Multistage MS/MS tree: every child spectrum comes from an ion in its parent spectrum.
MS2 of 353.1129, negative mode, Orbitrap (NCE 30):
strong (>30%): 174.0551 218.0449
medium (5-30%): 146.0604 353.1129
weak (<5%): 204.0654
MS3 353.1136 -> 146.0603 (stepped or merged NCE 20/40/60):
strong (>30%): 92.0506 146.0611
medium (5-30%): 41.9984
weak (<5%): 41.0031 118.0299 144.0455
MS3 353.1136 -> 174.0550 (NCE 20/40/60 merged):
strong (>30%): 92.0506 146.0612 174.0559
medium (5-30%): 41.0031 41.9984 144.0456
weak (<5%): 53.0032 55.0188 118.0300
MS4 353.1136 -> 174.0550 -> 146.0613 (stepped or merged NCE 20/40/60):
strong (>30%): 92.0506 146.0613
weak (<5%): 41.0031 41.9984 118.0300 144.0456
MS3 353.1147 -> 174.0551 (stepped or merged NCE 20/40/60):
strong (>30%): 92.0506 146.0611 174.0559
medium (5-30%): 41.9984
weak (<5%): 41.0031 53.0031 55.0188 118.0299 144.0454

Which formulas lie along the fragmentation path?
C19H17N2O5- -(C10H9NO4)-> C9H8NO-
C19H17N2O5- -(C9H9NO3)-> C10H8NO2- -(CO)-> C9H8NO-
- Note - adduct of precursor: [M-H]-
- Neutral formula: C19H18N2O5
- Annotation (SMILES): COc1cccc(N2CC(C(=O)Nc3cccc(C(=O)O)c3)CC2=O)c1
